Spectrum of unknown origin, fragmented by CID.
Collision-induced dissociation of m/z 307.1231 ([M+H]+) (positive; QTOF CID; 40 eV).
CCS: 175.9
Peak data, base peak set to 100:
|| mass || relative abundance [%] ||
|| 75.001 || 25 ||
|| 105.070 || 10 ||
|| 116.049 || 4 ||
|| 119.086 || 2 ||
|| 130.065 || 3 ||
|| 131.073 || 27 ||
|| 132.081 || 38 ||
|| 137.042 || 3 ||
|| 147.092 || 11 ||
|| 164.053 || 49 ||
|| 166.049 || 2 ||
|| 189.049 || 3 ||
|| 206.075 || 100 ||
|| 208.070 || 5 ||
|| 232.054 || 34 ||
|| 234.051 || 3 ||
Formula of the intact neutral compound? C14H18N4O2S
Report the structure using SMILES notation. Cc1cc(C)cc(-c2nnc(NC(=O)NC(C)CO)s2)c1
